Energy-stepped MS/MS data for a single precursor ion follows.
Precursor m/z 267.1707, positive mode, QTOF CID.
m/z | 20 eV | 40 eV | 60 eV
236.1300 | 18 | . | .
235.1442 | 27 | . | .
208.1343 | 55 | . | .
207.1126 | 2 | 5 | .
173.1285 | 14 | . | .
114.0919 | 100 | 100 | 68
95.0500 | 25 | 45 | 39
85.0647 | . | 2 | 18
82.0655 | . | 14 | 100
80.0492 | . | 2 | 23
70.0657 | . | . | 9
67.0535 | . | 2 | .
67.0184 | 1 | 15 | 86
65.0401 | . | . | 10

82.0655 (C5H8N+) becomes the base peak at high energy, while 114.0919 (C6H12NO+) holds that role at low energy.
Adduct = [M+H]+
Formula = C14H22N2O3
Smiles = CNC(=O)C1(COC)CCCN1C(=O)C=C1CCC1
